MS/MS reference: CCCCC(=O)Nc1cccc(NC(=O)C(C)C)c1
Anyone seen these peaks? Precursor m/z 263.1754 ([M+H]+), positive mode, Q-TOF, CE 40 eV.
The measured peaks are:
big peaks, over 30%	109.0770 [C6H9N2+]
mid-size peaks, 5 to 30%	92.0502 [C6H6N+], 110.0608
small peaks, up to 5%	108.0691 [C6H8N2+], 179.1185 [C10H15N2O+]
